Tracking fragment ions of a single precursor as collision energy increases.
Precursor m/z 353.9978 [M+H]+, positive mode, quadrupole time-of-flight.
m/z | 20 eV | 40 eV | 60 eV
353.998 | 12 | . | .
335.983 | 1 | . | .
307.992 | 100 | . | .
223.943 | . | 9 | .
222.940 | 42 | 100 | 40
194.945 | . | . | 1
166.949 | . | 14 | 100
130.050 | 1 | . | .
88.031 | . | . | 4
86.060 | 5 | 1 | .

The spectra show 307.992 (C13H11BrNO3+) as the strongest signal at low energy, with 166.949 (C7H4Br+) taking its place at high energy.
Which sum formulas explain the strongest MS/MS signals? 307.992 C13H11BrNO3+, 222.940 C9H4BrO2+, 166.949 C7H4Br+. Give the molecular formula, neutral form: C14H12BrNO5. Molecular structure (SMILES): O=C(O)C1COCCN1C(=O)c1cc2cccc(Br)c2o1.
